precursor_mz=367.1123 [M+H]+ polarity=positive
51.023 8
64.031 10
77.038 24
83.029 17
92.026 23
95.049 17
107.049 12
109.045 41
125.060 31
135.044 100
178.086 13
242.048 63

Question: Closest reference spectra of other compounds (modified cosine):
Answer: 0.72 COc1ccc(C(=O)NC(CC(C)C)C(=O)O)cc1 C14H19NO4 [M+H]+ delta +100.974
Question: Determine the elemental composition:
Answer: C17H19FN2O4S
Question: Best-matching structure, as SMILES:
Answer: COc1cccc(C(=O)NCCS(=O)(=O)NCc2ccc(F)cc2)c1
Question: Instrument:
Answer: Orbitrap ID-X, MSn scans merged into one pseudo-MS2
Question: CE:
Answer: NCE 15/20/40/60 merged
